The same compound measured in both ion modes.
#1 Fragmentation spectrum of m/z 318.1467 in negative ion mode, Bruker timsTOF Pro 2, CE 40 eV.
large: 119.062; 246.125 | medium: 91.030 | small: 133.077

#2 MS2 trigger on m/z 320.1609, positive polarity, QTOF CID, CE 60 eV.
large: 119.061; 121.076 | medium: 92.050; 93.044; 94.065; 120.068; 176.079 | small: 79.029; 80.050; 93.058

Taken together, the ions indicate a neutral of 319.1540 from 318.1467 as [M-H]-; 319.1536 from 320.1609 as [M+H]+.
{"formula": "C16H21N3O4", "fragments": "from the [M-H]- precursor, 246.125 C13H16N3O2-, 119.062 C7H7N2-, 91.030 C5H3N2-", "smiles": "O=C(O)CCN(C(=O)c1ccnc(C2CC2)n1)C1CCOCC1", "name": "3-[1-(2-cyclopropylpyrimidin-4-yl)-N-(oxan-4-yl)formamido]propanoic acid"}
